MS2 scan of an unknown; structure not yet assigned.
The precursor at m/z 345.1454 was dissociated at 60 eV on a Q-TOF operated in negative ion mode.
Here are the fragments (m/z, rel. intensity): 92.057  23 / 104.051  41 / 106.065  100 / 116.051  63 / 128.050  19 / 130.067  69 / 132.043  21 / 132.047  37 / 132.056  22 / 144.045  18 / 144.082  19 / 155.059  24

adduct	[M-H]-
formula	C18H22N2O5
smiles	COCCC1(C(=O)NC2CCc3cc(C(=O)O)ccc3NC2=O)CC1
